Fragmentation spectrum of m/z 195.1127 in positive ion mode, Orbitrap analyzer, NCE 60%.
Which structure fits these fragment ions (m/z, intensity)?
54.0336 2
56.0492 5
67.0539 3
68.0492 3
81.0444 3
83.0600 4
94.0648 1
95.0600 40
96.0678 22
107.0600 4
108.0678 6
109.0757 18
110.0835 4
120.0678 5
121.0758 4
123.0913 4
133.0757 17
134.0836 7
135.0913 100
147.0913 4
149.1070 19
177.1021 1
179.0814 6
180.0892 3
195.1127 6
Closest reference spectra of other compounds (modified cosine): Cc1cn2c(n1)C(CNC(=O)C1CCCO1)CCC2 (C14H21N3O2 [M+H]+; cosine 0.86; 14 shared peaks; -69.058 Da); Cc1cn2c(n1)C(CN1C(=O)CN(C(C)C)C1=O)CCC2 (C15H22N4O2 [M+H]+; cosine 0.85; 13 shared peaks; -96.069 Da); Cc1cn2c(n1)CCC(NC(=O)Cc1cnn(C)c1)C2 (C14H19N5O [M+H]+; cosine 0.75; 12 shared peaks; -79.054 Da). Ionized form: [M+H]+. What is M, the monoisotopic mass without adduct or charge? 194.1055. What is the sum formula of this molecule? C10H14N2O2. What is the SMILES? Cc1cn2c(n1)C(C)CC(C(=O)O)C2.
